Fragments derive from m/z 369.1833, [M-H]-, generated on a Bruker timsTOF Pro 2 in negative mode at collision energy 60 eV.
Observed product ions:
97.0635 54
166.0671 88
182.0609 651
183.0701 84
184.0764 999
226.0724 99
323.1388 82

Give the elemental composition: C21H26N2O4
Suggested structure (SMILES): c1(Nc2ccccc2C(=O)NCC2(OC)CCOCC2)ccccc1OC
